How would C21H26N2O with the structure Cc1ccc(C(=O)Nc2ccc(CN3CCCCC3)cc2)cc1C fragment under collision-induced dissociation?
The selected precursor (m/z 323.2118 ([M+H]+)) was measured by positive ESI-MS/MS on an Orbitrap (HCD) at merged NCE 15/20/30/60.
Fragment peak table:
+++, >30%: 133.0645 [C9H9O+]	238.1227 [C16H16NO+]
++, 5-30%: 105.0696 [C8H9+]	323.2121 [C21H27N2O+]
+, <5%: 86.0961 [C5H12N+]	123.0802
